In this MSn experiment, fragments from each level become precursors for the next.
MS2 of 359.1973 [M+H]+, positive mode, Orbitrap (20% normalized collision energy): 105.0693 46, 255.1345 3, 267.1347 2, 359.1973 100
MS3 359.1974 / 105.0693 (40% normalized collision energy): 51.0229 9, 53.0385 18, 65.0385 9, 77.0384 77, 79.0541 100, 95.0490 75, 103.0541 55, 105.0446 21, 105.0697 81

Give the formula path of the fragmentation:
C21H23N6+, minus C13H14N6 gives C8H9+
Formula: C21H22N6
Smiles: Cc1ccc(CNc2nc(Nc3ccc(C)cc3)c3cnn(C)c3n2)cc1
